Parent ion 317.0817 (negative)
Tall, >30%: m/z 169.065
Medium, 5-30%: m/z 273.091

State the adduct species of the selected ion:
[M-H]-
Anyone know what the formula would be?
C20H14O4
Fragment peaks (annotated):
273.091 C19H13O2-
Characteristic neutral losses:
CO2 (carbon dioxide) to 273.091
Any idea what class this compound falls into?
Benzenoids > Benzene and substituted derivatives > Benzophenones
Output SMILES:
O=C(O)c1ccccc1C(=O)c1ccc(O)c(-c2ccccc2)c1
Identified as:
Fendizoic acid
Instrument:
Orbitrap ID-X
Energy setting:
NCE 60%
